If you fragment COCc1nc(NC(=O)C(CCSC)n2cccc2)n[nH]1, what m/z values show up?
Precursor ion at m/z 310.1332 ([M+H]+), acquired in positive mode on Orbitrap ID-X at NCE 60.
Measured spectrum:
106.0648 100 C7H8N+
61.0103 55 C2H5S+
134.0471 6
79.0539 5 C6H7+
94.0647 4 C6H8N+
118.0646 3 C8H8N+
135.0549 3 C7H7N2O+
80.0491 2 C5H6N+
96.0440 2
147.0549 2 C8H7N2O+
